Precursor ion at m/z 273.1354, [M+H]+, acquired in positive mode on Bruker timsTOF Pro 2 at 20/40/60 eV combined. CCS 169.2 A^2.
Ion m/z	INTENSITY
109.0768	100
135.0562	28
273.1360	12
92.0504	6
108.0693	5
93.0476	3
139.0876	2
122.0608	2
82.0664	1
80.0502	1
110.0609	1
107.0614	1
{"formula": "C14H16N4O2", "smiles": "COc1ncccc1CNC(=O)Nc1ccncc1C"}
